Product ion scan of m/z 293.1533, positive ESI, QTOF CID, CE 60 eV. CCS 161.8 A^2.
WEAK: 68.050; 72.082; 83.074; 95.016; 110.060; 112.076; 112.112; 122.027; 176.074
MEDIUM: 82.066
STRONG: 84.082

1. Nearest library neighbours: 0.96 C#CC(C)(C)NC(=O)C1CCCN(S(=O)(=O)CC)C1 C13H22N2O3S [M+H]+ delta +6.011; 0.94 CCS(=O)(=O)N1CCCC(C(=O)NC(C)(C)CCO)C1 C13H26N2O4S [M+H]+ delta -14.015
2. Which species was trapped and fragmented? [M+H]+
3. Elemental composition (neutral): C12H24N2O4S
4. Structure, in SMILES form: CCC(O)CNC(=O)C1CCCN(S(=O)(=O)CC)C1
5. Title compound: 1-(ethanesulfonyl)-N-[(2R)-2-hydroxybutyl]piperidine-3-carboxamide
